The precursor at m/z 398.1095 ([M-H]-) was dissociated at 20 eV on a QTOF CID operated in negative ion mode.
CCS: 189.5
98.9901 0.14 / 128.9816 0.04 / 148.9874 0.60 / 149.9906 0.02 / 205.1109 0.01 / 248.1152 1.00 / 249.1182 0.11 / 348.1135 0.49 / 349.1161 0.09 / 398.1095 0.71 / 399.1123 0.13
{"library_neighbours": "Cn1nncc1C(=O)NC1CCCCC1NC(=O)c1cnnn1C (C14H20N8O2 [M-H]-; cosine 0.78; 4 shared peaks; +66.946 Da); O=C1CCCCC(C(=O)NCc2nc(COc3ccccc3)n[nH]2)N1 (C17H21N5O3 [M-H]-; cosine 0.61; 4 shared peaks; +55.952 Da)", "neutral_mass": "399.1177", "formula": "C16H19F2N5O3S", "precursor_ion": "C16H18F2N5O3S-", "groups": "amide; thiophene", "name": "N-{1-[2-(azepan-1-yl)-2-oxoethyl]-1H-1,2,4-triazol-3-yl}-3-(difluoromethoxy)thiophene-2-carboxamide", "smiles": "O=C(Nc1ncn(CC(=O)N2CCCCCC2)n1)c1sccc1OC(F)F"}
